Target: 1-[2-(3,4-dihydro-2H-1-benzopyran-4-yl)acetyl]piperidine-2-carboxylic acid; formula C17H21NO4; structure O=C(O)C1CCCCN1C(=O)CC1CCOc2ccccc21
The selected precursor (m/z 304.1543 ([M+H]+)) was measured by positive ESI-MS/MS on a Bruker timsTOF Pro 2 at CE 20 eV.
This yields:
Major (over 30%): 130.0867 [C6H12NO2+]. Moderate (5 to 30%): 84.0815 [C5H10N+], 131.0500 [C9H7O+], 133.0654 [C9H9O+], 258.1493 [C16H20NO2+], 286.1437 [C17H20NO3+], 304.1542 [C17H22NO4+].
